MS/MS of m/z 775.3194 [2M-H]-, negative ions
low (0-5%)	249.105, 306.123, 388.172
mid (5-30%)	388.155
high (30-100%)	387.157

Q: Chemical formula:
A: C21H20N6O2
Q: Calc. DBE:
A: 15
Q: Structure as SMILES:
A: COc1ccc(-c2nn(-c3ccccc3)cc2C(=O)N(C)Cc2nnc[nH]2)cc1
Q: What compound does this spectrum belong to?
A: 3-(4-methoxyphenyl)-N-methyl-1-phenyl-N-[(4H-1,2,4-triazol-3-yl)methyl]-1H-pyrazole-4-carboxamide
Q: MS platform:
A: Bruker timsTOF Pro 2
Q: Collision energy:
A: 40 eV
Q: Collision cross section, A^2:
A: 277.0
